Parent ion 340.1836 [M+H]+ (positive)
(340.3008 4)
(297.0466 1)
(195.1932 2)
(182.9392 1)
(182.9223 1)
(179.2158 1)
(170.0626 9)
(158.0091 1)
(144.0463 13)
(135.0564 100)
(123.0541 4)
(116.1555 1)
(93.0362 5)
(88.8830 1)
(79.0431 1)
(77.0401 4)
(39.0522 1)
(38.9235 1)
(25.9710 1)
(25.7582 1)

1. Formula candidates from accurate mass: C17H23F2N3O2 (+1.4 ppm), C11H25N5O7 (+2.7 ppm), C15H28F2NO3P (-3.4 ppm), C13H30N3O3PS (+5.2 ppm); 32 CHNOPSFCl formulas within 10 ppm
2. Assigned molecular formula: C17H23F2N3O2
3. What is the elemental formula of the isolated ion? C17H24F2N3O2+
4. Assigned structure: CC(=O)Nc1cc(F)c(F)cc1NCC(=O)NC1CCC(C)CC1
5. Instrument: Bruker timsTOF Pro 2
6. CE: stepped 20/40/60 eV
7. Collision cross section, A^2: 196.3
